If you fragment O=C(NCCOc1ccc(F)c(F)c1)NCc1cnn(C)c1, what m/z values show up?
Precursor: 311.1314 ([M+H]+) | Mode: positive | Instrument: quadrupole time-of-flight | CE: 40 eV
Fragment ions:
STRONG (> 30 %): 95.0606; 138.0668
MEDIUM (5–30 %): 83.0606
WEAK (≤ 5 %): 96.0560; 110.0716
Ion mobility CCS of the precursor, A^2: 160.8
